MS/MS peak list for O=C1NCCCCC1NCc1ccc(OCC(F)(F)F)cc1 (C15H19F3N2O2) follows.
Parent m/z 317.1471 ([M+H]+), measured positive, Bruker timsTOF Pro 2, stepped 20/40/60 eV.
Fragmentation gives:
strong (>30%): 189.0531 [C9H8F3O+]
medium (5-30%): 107.0495 [C7H7O+] 78.0465 [C6H6+]
weak (<5%): 317.1475 [C15H20F3N2O2+] 77.0387 [C6H5+]
Ion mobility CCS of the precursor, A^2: 174.9
